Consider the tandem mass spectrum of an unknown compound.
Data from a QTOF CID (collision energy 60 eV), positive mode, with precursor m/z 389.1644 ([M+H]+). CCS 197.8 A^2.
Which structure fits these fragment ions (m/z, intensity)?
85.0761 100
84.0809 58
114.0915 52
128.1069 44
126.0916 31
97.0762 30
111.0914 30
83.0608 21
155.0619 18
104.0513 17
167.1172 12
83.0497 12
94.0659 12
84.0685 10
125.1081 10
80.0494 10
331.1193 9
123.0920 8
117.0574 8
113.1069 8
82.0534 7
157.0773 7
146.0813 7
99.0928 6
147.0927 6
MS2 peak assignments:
114.0915 C6H12NO+; 85.0761 C4H9N2+; 84.0809 C5H10N+
State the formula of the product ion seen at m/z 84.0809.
C5H10N+
To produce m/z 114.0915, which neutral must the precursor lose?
C13H13N3O2S
Which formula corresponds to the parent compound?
C19H24N4O3S
What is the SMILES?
O=S(=O)(c1cnc(-c2ccccc2)nc1)N1CCN(C2CCOCC2)CC1
